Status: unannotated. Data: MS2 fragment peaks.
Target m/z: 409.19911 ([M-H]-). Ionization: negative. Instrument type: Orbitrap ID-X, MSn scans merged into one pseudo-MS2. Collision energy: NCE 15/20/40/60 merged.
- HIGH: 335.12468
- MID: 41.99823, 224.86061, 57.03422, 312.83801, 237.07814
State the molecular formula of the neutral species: C21H26N6O3
Groups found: amide, carbamate, benzene ring, imidazole
Annotation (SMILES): CN(CCNc1ccc2ncc(-c3ccc(C(N)=O)cc3)n2n1)C(=O)OC(C)(C)C
